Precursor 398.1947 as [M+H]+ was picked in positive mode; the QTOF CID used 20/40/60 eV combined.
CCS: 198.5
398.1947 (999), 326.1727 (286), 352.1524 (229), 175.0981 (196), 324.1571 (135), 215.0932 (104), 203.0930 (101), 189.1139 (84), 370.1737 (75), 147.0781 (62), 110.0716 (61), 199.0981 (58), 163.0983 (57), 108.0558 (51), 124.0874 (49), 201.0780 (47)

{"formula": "C19H23N7O3", "fragments": "352.1524 C17H18N7O2+; 326.1727 C16H20N7O+; 324.1571 C16H18N7O+; 215.0932 C11H11N4O+; 175.0981 C9H11N4+", "neutral_losses": "C2H6O (ethanol) to 352.1524", "smiles": "CCOC(=O)c1cnc2c(c(C)nn2C)c1N1CCN(c2cnn(C)c2)C(=O)C1"}
